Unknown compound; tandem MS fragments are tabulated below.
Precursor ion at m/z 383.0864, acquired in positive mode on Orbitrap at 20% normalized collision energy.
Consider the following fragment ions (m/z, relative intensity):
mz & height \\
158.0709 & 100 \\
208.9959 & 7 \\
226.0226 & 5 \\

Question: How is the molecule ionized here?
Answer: [M+H]+
Question: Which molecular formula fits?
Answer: C19H19BrN4
Question: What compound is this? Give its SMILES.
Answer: Brc1cccc(C2(CNC(c3cccnc3)c3ncc[nH]3)CC2)c1
